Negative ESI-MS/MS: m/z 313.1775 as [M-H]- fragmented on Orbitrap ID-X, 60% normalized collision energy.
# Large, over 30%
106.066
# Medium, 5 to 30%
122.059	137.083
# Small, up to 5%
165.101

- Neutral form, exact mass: 314.1855
- Deduce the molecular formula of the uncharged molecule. C16H22N6O
- Neutral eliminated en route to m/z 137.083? C10H12N2O
- From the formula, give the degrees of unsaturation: 9
- Can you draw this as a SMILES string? Cc1ccccc1NC(=O)Nc1cnc(N(C)C)nc1N(C)C
